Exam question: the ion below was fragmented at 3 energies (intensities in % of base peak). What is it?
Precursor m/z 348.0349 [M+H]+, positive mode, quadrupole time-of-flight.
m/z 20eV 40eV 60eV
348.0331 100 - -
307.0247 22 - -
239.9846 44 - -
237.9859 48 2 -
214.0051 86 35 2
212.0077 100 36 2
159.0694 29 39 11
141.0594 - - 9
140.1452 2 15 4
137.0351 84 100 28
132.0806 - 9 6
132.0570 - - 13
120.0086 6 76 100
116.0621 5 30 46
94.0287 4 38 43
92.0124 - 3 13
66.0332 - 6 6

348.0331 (C15H15BrN3O2+) rules the low-energy spectrum, and 120.0086 (C6H2NO2+) rules the high-energy one.
FRAGMENTS	237.9859 C10H9BrNO+; 212.0077 C9H11BrN+; 159.0694 C10H9NO+; 137.0351 C6H5N2O2+; 132.0570 C7H6N3+; 120.0086 C6H2NO2+; 116.0621 C9H8+; 94.0287 C5H4NO+
FORMULA	C15H14BrN3O2
SMILES	NC(=O)c1c[nH]c(C(=O)N2CCc3c(Br)cccc3C2)c1
